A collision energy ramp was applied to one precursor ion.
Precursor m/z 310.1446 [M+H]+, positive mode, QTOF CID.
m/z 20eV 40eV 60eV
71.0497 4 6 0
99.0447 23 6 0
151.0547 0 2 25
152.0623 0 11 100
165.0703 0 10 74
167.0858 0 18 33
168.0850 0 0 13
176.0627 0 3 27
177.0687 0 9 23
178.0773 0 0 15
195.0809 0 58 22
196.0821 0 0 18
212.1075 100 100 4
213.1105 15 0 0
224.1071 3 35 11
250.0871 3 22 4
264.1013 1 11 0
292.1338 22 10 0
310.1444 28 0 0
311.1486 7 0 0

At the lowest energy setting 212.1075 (C14H14NO+) is the base peak; at the highest, 152.0623 (C12H8+) is.
fragments	292.1338 C19H18NO2+; 264.1013 C17H14NO2+; 250.0871 C16H12NO2+; 224.1071 C15H14NO+; 212.1075 C14H14NO+; 195.0809 C14H11O+; 178.0773 C14H10+; 177.0687 C14H9+
formula	C19H19NO3
smiles	O=C(Nc1cccc(-c2ccc3c(c2)CCO3)c1)C1CCOC1
